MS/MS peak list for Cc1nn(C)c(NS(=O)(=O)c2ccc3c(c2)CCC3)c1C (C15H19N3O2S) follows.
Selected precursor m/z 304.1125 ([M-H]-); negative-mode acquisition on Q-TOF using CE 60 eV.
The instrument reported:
    m/z 224.120, intensità 6
    m/z 181.034, intensità 37 [C9H9O2S-]
    m/z 133.066, intensità 27
    m/z 131.050, intensità 14
    m/z 124.088, intensità 36 [C6H10N3-]
    m/z 117.071, intensità 42 [C9H9-]
    m/z 109.066, intensità 52
    m/z 63.963, intensità 100 [O2S-]
